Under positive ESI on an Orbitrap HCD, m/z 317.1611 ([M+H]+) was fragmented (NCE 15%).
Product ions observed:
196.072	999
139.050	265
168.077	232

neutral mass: 316.1535
precursor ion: C16H21N4O3+
fragments: 196.072 C8H10N3O3+, 168.077 C7H10N3O2+, 139.050 C6H7N2O2+
formula: C16H20N4O3
rdbe: 9
groups: amide; methoxy; benzene ring; pyrazole
smiles: COc1nn(C)cc1C(=O)NCC(=O)Nc1cccc(C)c1C
